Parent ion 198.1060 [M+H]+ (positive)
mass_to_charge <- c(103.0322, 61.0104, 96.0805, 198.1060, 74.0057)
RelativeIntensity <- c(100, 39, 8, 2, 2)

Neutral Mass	197.0987
Formula	C9H15N3S
Fragments	103.0322 C3H7N2S+, 96.0805 C6H10N+
Rdbe	4
Groups	tertiary amine; thioether; alkyne
Smiles	C#CC(C)(C)N1CN=C(SC)NC1
Instrument	Orbitrap ID-X
Collision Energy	20% (normalized)
